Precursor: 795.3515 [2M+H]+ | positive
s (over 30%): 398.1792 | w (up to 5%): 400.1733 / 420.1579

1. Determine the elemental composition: C21H21F2N5O
2. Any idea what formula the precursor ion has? C42H43F4N10O2+
3. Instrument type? Bruker timsTOF Pro 2
4. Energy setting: 40 eV
5. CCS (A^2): 269.1
